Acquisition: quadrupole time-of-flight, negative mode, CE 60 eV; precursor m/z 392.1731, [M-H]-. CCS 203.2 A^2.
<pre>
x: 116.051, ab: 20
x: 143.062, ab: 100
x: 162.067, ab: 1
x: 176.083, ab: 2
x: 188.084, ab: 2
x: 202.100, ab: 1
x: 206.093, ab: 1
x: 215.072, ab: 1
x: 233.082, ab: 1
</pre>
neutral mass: 393.1801
formula: C21H23N5O3
smiles: Cc1nc(N2CCOCC2)[nH]c(=O)c1CCC(=O)Nc1cnc2ccccc2c1
name: 3-[4-methyl-2-(morpholin-4-yl)-6-oxo-1,6-dihydropyrimidin-5-yl]-N-(quinolin-3-yl)propanamide
